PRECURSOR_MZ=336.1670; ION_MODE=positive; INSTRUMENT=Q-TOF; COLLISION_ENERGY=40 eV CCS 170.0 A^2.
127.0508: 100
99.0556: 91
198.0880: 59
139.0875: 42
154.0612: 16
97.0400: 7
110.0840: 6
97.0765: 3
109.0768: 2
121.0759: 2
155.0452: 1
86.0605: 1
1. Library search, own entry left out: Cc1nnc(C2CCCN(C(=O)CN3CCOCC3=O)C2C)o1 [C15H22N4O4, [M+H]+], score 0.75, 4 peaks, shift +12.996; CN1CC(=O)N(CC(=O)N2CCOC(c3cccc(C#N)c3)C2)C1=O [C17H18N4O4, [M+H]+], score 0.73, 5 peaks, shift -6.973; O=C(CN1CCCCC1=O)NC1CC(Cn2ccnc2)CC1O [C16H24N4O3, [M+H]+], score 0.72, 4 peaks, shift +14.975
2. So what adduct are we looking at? [M+H]+
3. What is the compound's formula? C15H21N5O4
4. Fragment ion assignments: 198.0880 C8H12N3O3+; 154.0612 C6H8N3O2+; 139.0875 C7H11N2O+; 127.0508 C5H7N2O2+; 110.0840 C6H10N2+; 99.0556 C4H7N2O+; 97.0765 C5H9N2+; 97.0400 C4H5N2O+
5. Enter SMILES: Cc1n[nH]c(C)c1C1COCCN1C(=O)CN1C(=O)CN(C)C1=O
